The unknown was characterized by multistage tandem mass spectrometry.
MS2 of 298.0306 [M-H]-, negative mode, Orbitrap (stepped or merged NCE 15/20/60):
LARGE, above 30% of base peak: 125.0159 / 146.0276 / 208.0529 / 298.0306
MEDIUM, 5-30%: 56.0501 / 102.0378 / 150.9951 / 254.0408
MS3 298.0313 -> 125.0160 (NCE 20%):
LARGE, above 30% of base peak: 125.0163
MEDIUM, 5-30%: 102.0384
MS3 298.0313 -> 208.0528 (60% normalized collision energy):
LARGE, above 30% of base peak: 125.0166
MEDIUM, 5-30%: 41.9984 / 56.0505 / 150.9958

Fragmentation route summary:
C13H13ClNO3S- -(C6H7NO3S)-> C7H6Cl-
C13H13ClNO3S- -(C2H2O2S)-> C11H11ClNO-
FORMULA: C13H14ClNO3S
SMILES: O=C(Cc1ccc(Cl)cc1)NC1(C(=O)O)CCSC1
